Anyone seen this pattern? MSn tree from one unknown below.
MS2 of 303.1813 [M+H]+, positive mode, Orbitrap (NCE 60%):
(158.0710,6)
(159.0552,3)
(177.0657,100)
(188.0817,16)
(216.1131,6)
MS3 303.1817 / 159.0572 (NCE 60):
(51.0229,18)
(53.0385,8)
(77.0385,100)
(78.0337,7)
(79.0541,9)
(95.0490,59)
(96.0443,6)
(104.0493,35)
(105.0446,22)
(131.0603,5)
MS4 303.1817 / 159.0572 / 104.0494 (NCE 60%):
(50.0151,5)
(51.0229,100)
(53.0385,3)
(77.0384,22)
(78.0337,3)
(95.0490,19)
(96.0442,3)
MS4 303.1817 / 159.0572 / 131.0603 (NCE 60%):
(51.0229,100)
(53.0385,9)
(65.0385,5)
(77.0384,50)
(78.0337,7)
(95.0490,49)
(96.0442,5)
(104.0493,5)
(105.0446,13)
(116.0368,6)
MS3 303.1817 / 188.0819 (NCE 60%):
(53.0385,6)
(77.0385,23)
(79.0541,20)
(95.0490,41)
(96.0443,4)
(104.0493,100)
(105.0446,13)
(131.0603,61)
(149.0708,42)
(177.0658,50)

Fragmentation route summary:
C16H23N4O2+, minus C6H13NO gives C10H10N3O+
formula: C16H22N4O2
smiles: Cc1ccn2cc(C(=O)NCCCN3CCOCC3)nc2c1
